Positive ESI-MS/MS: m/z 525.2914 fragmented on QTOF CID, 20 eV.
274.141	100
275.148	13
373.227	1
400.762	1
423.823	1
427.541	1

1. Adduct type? [2M+Na]+
2. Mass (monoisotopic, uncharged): 251.1521
3. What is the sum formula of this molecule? C14H21NO3
